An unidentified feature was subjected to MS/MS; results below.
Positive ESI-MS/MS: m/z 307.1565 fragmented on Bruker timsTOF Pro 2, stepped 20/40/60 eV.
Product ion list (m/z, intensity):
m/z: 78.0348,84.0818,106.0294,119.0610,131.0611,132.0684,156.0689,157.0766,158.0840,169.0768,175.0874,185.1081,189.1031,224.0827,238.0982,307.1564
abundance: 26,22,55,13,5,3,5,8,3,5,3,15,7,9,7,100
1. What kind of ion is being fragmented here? [M+H]+
2. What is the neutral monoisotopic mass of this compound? 306.1481
3. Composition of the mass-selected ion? C18H19N4O+
4. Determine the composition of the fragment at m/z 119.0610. C7H7N2+
5. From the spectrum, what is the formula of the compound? C18H18N4O
6. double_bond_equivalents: 12
7. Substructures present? amide, benzene ring, pyridine, piperidine, imidazole
8. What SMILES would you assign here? O=C(c1ccncc1)N1CCCCC1c1nc2ccccc2[nH]1
